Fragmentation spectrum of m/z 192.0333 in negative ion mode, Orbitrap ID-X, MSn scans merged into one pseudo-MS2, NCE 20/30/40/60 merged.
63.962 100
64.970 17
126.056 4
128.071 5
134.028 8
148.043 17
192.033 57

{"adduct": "[M-H]-", "candidate_formulas": "C9H8ClN3 (-0.5 ppm), C6H11NO4S (-1.6 ppm), C7H4FN5O (+3.0 ppm)", "formula": "C6H11NO4S", "neutral_losses": "CO2 (carbon dioxide) to 148.043; O2S (sulfur dioxide) to 128.071", "smiles": "O=C(O)CN1CCCCS1(=O)=O"}
